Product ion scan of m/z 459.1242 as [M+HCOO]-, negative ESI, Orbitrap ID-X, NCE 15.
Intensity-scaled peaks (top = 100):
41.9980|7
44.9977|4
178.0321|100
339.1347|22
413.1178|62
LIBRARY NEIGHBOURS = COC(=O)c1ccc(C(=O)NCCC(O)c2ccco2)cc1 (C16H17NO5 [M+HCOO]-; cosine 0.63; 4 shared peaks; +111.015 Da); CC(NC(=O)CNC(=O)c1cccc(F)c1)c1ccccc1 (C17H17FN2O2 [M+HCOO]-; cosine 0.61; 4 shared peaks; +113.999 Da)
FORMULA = C22H18N6OS
NEUTRAL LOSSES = CH2O2 (formic acid from the adduct) to 413.1178
GROUPS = amide, thioether, benzene ring, pyrazole
SMILES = O=C(CSc1nnc2c3cc(-c4ccccc4)nn3ccn12)NCc1ccccc1
NAME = N-BENZYL-2-[(9-PHENYLPYRAZOLO[1,5-A][1,2,4]TRIAZOLO[3,4-C]PYRAZIN-3-YL)SULFANYL]ACETAMIDE
